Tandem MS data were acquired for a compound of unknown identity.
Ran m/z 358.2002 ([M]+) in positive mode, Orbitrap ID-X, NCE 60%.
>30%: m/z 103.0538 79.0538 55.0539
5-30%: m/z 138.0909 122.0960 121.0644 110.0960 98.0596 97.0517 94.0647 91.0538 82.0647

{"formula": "C21H28NO4+", "smiles": "C1CC1C[N+]1(C)C2CC(OC(=O)C(CO)c3ccccc3)CC1C1OC12", "name": "cimetropium"}
